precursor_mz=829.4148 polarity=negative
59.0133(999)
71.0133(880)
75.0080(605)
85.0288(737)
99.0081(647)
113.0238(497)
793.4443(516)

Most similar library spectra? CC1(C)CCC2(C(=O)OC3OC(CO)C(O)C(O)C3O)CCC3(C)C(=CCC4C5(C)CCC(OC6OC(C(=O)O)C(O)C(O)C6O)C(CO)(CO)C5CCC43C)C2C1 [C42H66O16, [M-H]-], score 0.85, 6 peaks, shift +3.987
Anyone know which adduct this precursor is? [M+Cl]-
Empirical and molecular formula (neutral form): C42H66O14
Give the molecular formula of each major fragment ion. 113.0238 C5H5O3-; 99.0081 C4H3O3-; 71.0133 C3H3O2-; 59.0133 C2H3O2-
Molecule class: Lipids and lipid-like molecules / Prenol lipids
Biosynthetic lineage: Terpenoids / Triterpenoids / Oleanane triterpenoids
Which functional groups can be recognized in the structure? carboxylic acid; alcohol; glycoside
Assigned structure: C12=CCC3C4(C)CCC(OC5OC(C(=O)O)C(O)C(O)C5OC5OC(CO)C(O)C(O)C5O)C(C)(C)C4CCC3(C)C1(C)CCC1(C(=O)O)CCC(C)(C)CC21
Library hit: Zingibroside R1
Which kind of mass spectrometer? Orbitrap ID-X
CE: NCE 15/20/60 merged
